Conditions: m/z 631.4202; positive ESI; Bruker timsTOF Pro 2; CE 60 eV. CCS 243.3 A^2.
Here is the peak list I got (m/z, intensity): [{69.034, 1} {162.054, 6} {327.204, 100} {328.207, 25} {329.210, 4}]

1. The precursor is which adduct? [2M+Na]+
2. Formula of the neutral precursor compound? C18H28N2O2
3. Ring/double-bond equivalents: 6
4. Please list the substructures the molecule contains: amide; alcohol; pyrrolidine
5. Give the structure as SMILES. Cc1ccc(C(=O)N2CCCC2C2CCCCC2(C)O)n1C
6. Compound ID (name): 2-[1-(1,5-dimethyl-1H-pyrrole-2-carbonyl)pyrrolidin-2-yl]-1-methylcyclohexan-1-ol
